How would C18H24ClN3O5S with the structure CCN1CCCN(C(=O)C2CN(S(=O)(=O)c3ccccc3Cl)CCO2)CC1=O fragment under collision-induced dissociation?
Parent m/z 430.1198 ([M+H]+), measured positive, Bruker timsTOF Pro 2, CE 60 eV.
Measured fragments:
174.961 21 C6H4ClO2S+
158.967 22 C6H4ClOS+
142.086 13 C7H12NO2+
139.087 19 C7H11N2O+
139.006 14
114.055 12 C5H8NO2+
111.000 97 C6H4Cl+
96.045 14 C5H6NO+
86.097 16 C5H12N+
84.081 14 C5H10N+
84.045 100 C4H6NO+
72.081 21 C4H10N+
Collision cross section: 190.2
